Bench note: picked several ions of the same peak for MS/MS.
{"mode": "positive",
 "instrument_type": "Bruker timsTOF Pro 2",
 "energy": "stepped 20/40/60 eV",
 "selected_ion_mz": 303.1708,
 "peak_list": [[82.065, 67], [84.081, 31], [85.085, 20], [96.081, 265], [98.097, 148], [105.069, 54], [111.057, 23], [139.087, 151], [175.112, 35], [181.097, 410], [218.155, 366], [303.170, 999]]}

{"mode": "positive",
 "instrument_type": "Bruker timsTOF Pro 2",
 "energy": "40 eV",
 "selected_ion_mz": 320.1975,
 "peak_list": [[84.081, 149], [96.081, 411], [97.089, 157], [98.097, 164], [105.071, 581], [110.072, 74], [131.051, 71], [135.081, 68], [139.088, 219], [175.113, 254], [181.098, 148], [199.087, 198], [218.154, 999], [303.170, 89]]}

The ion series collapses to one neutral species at 319.1901 from 303.1708 as [M+H-NH3]+; 319.1902 from 320.1975 as [M+H]+.
- Deduce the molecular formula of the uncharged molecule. C17H25N3O3
- Which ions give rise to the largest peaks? from the [M+H-NH3]+ precursor, 218.155 C14H20NO+, 181.097 C9H13N2O2+, 139.087 C7H11N2O+, 98.097 C6H12N+, 96.081 C6H10N+
- Enter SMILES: c1(C)ccc(C)c(OC2CCN(CCC(=O)NC(N)=O)CC2)c1
